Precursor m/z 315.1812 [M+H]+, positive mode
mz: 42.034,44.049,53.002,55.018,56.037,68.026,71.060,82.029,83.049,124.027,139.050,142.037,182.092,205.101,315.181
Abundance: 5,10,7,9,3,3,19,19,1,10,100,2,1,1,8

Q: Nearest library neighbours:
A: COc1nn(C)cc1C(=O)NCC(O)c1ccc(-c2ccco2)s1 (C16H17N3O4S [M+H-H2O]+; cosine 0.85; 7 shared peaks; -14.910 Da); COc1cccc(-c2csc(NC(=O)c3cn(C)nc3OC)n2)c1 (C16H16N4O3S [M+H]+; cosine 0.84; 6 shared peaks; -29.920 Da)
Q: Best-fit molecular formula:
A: C17H22N4O2
Q: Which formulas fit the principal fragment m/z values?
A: 139.050 C6H7N2O2+, 124.027 C5H4N2O2+, 82.029 C4H4NO+, 71.060 C3H7N2+, 55.018 C3H3O+, 53.002 C3HO+, 44.049 C2H6N+, 42.034 C2H4N+
Q: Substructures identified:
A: amide; methoxy; tertiary amine; benzene ring; piperazine; pyrazole
Q: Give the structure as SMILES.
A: COc1nn(C)cc1C(=O)N1CCN(Cc2ccccc2)CC1
Q: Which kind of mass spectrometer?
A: Orbitrap ID-X, MSn scans merged into one pseudo-MS2
Q: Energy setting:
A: NCE 20/30/40/60 merged
